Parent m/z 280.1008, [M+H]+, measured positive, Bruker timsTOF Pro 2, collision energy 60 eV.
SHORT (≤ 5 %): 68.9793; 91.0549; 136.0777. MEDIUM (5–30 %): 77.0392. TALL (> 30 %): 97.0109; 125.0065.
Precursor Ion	C14H18NO3S+
Fragments	125.0065 C6H5OS+; 97.0109 C5H5S+; 77.0392 C6H5+
Formula	C14H17NO3S
Rdbe	7
Smiles	Cc1cscc1C(=O)N1CCC2(CC1)CC2C(=O)O
Name	6-(4-methylthiophene-3-carbonyl)-6-azaspiro[2.5]octane-1-carboxylic acid
